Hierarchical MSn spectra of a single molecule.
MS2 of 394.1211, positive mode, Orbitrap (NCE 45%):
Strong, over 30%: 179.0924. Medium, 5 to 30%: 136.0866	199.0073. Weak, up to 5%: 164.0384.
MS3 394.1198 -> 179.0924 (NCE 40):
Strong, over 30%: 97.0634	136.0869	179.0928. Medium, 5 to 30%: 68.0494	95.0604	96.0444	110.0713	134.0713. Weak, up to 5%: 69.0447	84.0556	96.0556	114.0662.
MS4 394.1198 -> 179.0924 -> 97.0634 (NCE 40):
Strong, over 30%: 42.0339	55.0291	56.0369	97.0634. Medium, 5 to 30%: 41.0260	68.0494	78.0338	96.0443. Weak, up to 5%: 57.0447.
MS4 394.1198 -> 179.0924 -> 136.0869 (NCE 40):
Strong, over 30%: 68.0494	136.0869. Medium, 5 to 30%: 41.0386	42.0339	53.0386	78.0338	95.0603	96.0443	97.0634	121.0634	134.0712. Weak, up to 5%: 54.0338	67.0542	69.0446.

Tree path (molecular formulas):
C18H22Cl2N5O+ -(C10H11Cl2N)-> C8H11N4O+ -(C4H4NO)-> C4H7N3+
C18H22Cl2N5O+ -(C10H11Cl2N)-> C8H11N4O+ -(CHNO)-> C7H10N3+
Precursor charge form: [M+H]+. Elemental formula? C18H21Cl2N5O. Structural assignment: Cc1nc2n(n1)CC(NC(=O)N1CCCC1c1ccc(Cl)c(Cl)c1)CC2.
